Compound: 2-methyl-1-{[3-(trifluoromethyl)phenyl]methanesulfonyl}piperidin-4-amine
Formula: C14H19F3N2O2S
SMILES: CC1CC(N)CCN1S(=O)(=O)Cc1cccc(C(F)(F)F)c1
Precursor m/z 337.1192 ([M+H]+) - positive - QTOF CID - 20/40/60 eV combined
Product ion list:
intense | 159.0424 [C8H6F3+]
moderate | 109.0451 [C7H6F+],143.0644,256.1314,320.0931 [C14H17F3NO2S+],337.1195 [C14H20F3N2O2S+]
faint | 113.1077 [C6H13N2+],119.0295 [C8H4F+],139.0359 [C8H5F2+],144.0484,161.0751 [C6H13N2OS+]
